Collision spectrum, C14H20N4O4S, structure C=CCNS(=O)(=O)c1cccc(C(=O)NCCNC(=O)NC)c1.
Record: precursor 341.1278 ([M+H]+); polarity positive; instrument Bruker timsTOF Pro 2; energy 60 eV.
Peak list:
[65.0388,6]
[76.0304,5]
[77.0388,59]
[91.0542,19]
[92.0259,8]
[93.0331,16]
[104.0260,18]
[105.0338,100]
[115.0543,57]
[117.0701,4]
[120.0214,8]
[121.0284,20]
[130.0643,4]
[130.0675,5]
[131.0862,9]
[146.0606,4]
[147.0680,40]
[168.9956,9]
Ion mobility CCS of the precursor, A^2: 187.5
